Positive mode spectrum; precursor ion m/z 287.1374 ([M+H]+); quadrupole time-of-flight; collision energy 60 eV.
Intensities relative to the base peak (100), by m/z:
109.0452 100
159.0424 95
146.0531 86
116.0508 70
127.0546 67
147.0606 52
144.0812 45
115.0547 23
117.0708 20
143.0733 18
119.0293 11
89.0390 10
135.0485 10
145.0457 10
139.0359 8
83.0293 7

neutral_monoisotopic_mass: 286.1293. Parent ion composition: C14H18F3N2O+. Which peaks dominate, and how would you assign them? 159.0424 C8H6F3+; 146.0531 C10H7F+; 109.0452 C7H6F+. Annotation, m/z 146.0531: C10H7F+. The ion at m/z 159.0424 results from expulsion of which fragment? C6H12N2O. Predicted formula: C14H17F3N2O. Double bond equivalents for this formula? 6. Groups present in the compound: urea; benzene ring; trifluoromethyl. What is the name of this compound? N-{1-[2-(trifluoromethyl)phenyl]propan-2-yl}azetidine-1-carboxamide. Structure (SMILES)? CC(Cc1ccccc1C(F)(F)F)NC(=O)N1CCC1.
